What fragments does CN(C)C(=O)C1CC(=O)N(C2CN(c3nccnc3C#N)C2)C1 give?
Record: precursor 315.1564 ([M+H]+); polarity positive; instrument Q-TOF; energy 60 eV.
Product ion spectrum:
72.0447 172 C3H6NO+
78.0343 123 C5H4N+
79.0296 297 C4H3N2+
80.0501 109 C5H6N+
104.0249 216 C5H2N3+
105.0452 327 C6H5N2+
106.0405 144 C5H4N3+
119.0485 122
132.0561 426 C7H6N3+
133.0524 427 C6H5N4+
159.0672 999 C8H7N4+
CCS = 166.6
